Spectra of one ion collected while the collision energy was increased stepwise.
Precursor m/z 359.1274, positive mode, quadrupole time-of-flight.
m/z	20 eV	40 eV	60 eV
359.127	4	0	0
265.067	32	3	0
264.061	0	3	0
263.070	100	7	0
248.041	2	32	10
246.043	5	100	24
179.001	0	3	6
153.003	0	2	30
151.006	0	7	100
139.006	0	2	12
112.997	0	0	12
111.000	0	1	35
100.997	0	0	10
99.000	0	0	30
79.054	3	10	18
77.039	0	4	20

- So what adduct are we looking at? [M+H]+
- What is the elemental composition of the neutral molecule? C18H19ClN4O2
- SMILES: O=C(NC1C=CC(CO)C1)c1nc(C2CC2)n(-c2ccccc2Cl)n1
